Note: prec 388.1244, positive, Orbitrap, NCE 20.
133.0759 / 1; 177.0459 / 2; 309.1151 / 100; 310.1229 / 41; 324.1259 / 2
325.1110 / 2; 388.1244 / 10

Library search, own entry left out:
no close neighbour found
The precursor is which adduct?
[M+H]+
Elemental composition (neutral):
C18H18FN5O2S
Molecular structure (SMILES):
COc1cc(F)ccc1-c1ncnc(Nc2cccc(CS(C)(=N)=O)c2)n1
Q: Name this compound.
Atuveciclib
